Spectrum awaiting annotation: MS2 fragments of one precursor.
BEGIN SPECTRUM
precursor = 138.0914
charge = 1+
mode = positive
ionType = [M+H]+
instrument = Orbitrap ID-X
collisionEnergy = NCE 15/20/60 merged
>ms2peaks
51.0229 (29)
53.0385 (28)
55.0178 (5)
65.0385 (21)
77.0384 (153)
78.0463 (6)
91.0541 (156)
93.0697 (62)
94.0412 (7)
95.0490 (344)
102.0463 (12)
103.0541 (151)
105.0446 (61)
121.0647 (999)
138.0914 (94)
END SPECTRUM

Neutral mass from [M+H]+: 138.0914 - 1.0073 = 137.0841 Da.
Of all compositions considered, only C8H11NO agrees within 5 ppm (error +0.4 ppm, RDBE 4).
Explained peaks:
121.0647 C8H9O+, loss of ammonia (H3N)
103.0541 C8H7+, loss of H5NO
95.0490 C6H7O+, loss of C2H5N
93.0697 C7H9+, loss of CH3NO
91.0541 C7H7+, loss of CH5NO; benzyl/tropylium
77.0384 C6H5+, loss of C2H7NO; phenyl
Cleaved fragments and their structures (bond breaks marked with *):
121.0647 *CCc1cccc(O)c1
103.0541 *CCc1cccc(*)c1
95.0490 *c1cccc(O)c1
93.0697 *Cc1cccc(*)c1
It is m-Tyramine, C8H11NO; SMILES string NCCc1cccc(O)c1.
